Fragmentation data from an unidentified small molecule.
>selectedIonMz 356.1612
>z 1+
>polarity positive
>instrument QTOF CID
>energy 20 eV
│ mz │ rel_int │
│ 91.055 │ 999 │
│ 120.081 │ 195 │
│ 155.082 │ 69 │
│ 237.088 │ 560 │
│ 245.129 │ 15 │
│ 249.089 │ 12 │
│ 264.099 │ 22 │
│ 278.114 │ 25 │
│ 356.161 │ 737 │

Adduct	[M+H]+
Formula	C19H21N3O4
Smiles	O=C1CC(C(=O)N2CC(c3cc(CO)on3)C2)CN1Cc1ccccc1
